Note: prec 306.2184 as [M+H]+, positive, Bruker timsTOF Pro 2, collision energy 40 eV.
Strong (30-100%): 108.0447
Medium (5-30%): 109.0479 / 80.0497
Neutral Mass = 305.2103
Formula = C17H27N3O2
Smiles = Cn1cccc1C(=O)N1CCN(CC2CC(C)(C)CO2)CC1
Name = 1-[(4,4-dimethyloxolan-2-yl)methyl]-4-(1-methyl-1H-pyrrole-2-carbonyl)piperazine
